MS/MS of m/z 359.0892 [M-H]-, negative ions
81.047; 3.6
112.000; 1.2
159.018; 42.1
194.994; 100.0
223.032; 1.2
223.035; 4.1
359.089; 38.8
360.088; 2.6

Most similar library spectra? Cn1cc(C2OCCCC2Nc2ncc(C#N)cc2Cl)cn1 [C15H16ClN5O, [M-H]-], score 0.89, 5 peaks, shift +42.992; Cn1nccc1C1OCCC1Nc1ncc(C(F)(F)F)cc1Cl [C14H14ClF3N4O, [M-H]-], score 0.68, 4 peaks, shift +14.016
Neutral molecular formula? C15H16ClF3N4O
Top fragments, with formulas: 194.994 C6H3ClF3N2-, 159.018 C6H2F3N2-
Q: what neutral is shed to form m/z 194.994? C9H12N2O
Proposed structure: Cn1cc(C2OCCCC2Nc2ncc(C(F)(F)F)cc2Cl)cn1
Which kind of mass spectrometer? Bruker timsTOF Pro 2
Energy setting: 40 eV
CCS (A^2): 178.5
